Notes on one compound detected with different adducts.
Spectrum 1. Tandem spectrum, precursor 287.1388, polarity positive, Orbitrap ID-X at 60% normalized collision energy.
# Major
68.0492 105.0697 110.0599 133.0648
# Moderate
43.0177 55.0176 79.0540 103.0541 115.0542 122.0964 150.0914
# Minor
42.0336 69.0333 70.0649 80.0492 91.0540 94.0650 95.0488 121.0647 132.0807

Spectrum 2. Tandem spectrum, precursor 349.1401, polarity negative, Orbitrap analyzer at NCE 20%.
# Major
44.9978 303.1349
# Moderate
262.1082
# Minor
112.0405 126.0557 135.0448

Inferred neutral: 304.1421 from 287.1388 as [M+H-H2O]+, 304.1419 from 349.1401 as [M+HCOO]-
FORMULA: C16H20N2O4
FRAGMENTS: from the [M+HCOO]- precursor, 303.1349 C16H19N2O4-, 262.1082 C14H16NO4-
SMILES: C(=O)(Cc1c(C)noc1C)NCC1(O)CCCc2occc21
